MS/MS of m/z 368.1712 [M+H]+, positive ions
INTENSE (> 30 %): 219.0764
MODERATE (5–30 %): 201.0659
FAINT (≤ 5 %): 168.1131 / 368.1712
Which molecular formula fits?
C19H21N5O3
Which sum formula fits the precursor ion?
C19H22N5O3+
Annotate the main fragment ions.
201.0659 C11H9N2O2+
Best-matching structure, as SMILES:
Cc1ccc(-n2[nH]c(C(=O)N3CCC(c4nc(C)no4)CC3)cc2=O)cc1
Instrument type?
Orbitrap ID-X
CE:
NCE 30%
